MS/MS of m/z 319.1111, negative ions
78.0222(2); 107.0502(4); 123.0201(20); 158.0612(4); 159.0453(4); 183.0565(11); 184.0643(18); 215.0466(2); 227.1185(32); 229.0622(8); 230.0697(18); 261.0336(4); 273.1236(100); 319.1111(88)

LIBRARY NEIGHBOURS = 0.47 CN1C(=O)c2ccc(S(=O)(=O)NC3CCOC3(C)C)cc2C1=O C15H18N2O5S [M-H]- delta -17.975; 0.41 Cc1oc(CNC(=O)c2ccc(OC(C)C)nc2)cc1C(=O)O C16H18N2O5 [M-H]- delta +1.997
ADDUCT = [M-H]-
CANDIDATE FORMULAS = C10H23Cl2FN4O2 (+0.5 ppm), C11H20F4N2O2S (+0.7 ppm), C19H16F4 (-1.4 ppm), C16H20N2O3S (-3.4 ppm); 29 CHNOPSFCl formulas within 5 ppm
FORMULA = C16H20N2O3S
SMILES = CCCOc1ccc(Cc2c(O)nc(SC)[nH]c2=O)cc1C
NAME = 5-(3-methyl-4-propoxybenzyl)-2-(methylsulfanyl)-4,6-pyrimidinediol
INSTRUMENT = Orbitrap ID-X
COLLISION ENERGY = merged NCE 20/30/60
